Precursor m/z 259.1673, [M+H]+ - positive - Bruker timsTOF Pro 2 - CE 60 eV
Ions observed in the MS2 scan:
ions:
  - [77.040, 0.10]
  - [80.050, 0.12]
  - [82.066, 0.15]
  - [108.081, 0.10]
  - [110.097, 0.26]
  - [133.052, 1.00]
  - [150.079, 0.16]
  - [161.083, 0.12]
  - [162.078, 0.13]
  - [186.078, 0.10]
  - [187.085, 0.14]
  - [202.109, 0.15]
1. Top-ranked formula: C13H18N6
2. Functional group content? secondary amine; aniline nitrogen; piperidine; pyrrolidine; pyrazole; pyrimidine
3. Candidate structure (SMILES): Cn1ncc2c(N3CCCC4NCCC43)ncnc21
